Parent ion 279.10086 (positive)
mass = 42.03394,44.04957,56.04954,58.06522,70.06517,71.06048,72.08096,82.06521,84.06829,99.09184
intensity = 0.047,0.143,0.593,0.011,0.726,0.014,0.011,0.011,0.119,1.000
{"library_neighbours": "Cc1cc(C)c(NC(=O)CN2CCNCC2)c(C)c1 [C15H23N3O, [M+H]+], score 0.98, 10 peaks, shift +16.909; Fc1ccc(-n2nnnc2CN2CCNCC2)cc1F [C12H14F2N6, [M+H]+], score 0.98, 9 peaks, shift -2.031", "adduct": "[M+H]+", "candidate_formulas": "C6H14F4N6S (-0.3 ppm), C13H15ClN4O (+0.5 ppm), C16H16F2S (-1.8 ppm), C9H16FN4O3P (-3.0 ppm), C10H16ClFN4O2 (-3.6 ppm); 16 CHNOPSFCl formulas within 5 ppm", "formula": "C13H15ClN4O", "fragments": "99.09184 C5H11N2+, 84.06829 C4H8N2+, 70.06517 C4H8N+, 56.04954 C3H6N+, 44.04957 C2H6N+", "smiles": "O=c1nc(CN2CCNCC2)[nH]c2ccc(Cl)cc12", "instrument": "Orbitrap ID-X", "collision_energy": "NCE 60%"}
